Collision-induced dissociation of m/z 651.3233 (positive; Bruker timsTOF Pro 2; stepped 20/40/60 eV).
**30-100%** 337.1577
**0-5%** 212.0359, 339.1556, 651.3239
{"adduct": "[2M+Na]+", "formula": "C15H26N2O3S", "groups": "sulfone, urea, pyrrolidine", "smiles": "S(C)(=O)(=O)CC1(CNC(=O)N2CCC3(CCCC3)C2)CC1"}
